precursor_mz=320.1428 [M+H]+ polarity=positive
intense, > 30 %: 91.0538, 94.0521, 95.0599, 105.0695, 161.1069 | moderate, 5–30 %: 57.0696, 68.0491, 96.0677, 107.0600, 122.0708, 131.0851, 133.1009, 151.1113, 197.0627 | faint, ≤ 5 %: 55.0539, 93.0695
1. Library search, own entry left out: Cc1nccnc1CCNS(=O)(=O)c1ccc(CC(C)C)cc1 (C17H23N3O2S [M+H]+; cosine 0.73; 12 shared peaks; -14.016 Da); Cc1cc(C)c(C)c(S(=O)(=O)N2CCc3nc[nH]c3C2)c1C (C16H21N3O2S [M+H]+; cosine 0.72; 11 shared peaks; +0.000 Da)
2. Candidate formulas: C16H21N3O2S (+0.2 ppm), C9H21N9S2 (-1.9 ppm), C14H23FNO4P (+2.0 ppm), C11H16F3N7O (-4.1 ppm); 22 CHNOPSFCl formulas within 5 ppm
3. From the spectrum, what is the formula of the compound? C16H21N3O2S
4. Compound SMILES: CC(C)(C)c1ccc(S(=O)(=O)N2CCc3nc[nH]c3C2)cc1
5. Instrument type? Orbitrap ID-X
6. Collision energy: 60% (normalized)
